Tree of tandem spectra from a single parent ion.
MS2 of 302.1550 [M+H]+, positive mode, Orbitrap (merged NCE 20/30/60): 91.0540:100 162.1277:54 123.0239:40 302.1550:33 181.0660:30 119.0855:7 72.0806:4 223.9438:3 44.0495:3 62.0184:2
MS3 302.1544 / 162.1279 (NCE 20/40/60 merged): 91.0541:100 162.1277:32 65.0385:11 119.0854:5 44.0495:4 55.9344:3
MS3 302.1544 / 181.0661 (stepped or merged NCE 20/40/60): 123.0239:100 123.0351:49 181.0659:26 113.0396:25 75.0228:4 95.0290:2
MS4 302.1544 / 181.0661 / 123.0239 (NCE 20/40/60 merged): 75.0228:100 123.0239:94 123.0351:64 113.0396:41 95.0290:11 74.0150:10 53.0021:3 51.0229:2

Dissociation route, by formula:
C18H21FNO2+, minus C7H5FO2 gives C11H16N+
C18H21FNO2+, minus C8H11N gives C10H10FO2+, minus C3H6O gives C7H4FO+
Molecular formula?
C18H20FNO2
Please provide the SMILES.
O(C(=O)c1ccc(F)cc1)C(C)CN(C)Cc1ccccc1
What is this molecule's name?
1-[benzyl(methyl)amino]propan-2-yl 4-fluorobenzoate
